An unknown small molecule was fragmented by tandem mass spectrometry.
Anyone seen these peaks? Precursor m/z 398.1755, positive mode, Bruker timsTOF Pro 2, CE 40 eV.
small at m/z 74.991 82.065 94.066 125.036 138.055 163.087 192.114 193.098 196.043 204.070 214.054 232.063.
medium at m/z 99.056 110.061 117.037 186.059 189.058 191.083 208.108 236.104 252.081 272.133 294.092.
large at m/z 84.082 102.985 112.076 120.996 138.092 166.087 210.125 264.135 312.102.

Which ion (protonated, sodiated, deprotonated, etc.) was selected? [M+H]+
Which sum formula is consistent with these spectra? C18H27N3O5S
Identify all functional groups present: amide, piperidine
Propose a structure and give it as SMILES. Cc1cc(NC(=O)C2CCN(C(=O)CCS(=O)(=O)C3CCCC3)CC2)no1
